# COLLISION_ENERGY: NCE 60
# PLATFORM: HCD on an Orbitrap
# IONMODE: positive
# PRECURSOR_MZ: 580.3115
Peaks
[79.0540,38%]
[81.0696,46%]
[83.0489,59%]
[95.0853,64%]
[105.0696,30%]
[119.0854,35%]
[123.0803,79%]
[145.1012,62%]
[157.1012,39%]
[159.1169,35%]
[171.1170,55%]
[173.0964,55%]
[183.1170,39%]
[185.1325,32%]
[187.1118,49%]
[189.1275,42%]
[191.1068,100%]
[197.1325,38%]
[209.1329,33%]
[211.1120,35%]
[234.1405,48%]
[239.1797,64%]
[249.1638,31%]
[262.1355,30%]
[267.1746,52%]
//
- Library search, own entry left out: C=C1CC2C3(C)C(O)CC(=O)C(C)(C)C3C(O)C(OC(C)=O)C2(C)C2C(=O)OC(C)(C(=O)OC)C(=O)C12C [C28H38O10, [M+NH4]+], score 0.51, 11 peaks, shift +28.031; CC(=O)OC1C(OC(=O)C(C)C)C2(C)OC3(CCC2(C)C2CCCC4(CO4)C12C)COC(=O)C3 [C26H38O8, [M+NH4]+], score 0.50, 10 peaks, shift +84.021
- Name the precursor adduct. [M+NH4]+
- Anyone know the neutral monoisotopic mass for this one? 562.2778
- Determine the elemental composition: C30H42O10
- Chemical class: Lipids and lipid-like molecules > Prenol lipids > Diterpenoids
- Suggested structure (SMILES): CCCC(=O)OC1C(C)CC2(OC(C)=O)C(=O)C3(C)C4CC(C)(C)C(OC(C)=O)C4C(=O)C3(C)C(OC(C)=O)C12
